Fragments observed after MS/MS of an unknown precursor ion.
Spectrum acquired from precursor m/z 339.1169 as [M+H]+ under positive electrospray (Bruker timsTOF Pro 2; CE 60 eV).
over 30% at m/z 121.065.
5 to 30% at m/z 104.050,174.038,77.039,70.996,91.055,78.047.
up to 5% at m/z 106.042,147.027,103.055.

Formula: C19H18N2O2S
Groups: amide, methoxy, benzene ring, thiazole
Smiles: COc1ccc(CC(=O)NCc2csc(-c3ccccc3)n2)cc1
